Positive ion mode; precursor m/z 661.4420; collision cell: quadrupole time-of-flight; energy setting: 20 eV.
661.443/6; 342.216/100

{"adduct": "[2M+Na]+", "neutral_mass": "319.2260", "formula": "C18H29N3O2"}
